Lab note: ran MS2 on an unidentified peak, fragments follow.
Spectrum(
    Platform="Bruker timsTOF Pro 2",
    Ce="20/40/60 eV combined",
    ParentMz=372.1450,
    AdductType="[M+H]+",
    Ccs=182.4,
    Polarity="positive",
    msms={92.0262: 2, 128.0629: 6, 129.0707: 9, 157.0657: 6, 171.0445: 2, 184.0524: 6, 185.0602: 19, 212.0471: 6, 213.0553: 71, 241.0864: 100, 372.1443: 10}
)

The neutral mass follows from [M+H]+ as 372.1450 - 1.0073 = 371.1377 Da.
Accurate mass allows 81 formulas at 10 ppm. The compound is C20H21NO6 (+2.3 ppm, 11 rings plus double bonds).
Fragments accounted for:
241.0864 C15H13O3+, loss of C5H9NO3
213.0553 C13H9O3+, loss of C7H13NO3
185.0602 C12H9O2+, loss of C8H13NO4
184.0524 C12H8O2+, loss of C8H14NO4
157.0657 C11H9O+, loss of C9H13NO5
Parts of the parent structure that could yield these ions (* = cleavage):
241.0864 *C(=O)c1ccccc1Oc1ccccc1OCC
213.0553 *Oc1ccccc1Oc1ccccc1C(*)=O
185.0602 *Oc1ccccc1Oc1ccccc1*
184.0524 *Oc1ccccc1Oc1ccccc1*
The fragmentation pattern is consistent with CCOc1ccccc1Oc1ccccc1C(=O)N1CCOC(C(=O)O)C1, formula C20H21NO6.
